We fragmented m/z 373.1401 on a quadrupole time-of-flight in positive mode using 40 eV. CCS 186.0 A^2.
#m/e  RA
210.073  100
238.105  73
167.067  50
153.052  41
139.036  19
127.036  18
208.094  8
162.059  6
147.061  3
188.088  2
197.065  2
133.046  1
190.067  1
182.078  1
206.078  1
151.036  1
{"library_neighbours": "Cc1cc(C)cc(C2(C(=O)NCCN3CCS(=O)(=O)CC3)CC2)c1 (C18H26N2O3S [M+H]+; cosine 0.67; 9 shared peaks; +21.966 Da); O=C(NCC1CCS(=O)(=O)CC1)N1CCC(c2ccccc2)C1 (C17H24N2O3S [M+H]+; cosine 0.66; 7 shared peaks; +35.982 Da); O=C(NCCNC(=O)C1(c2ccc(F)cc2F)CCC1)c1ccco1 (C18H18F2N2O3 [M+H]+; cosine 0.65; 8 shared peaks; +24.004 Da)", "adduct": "[M+H]+", "formula": "C17H22F2N2O3S", "precursor_ion": "C17H23F2N2O3S+", "fragments": "238.105 C13H14F2NO+; 210.073 C11H10F2NO+; 167.067 C10H9F2+", "smiles": "O=C(NCCN1CCS(=O)(=O)CC1)C1(c2ccc(F)cc2F)CCC1"}
